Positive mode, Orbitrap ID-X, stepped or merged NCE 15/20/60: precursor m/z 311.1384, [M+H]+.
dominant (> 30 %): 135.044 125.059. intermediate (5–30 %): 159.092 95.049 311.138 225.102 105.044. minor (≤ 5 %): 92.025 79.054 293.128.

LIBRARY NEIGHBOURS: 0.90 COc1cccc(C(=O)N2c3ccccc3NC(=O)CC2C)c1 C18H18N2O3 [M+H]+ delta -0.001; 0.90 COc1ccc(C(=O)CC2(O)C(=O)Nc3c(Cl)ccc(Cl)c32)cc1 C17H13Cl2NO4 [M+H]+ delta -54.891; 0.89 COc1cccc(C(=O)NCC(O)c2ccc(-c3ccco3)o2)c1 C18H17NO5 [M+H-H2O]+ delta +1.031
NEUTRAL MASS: 310.1317
FORMULA: C18H18N2O3
DIAGNOSTIC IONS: 135.044 = methylenedioxybenzyl or methoxybenzoyl
SMILES: c1(OC)cccc(C(=O)N2CC(C)C(=O)Nc3ccccc32)c1
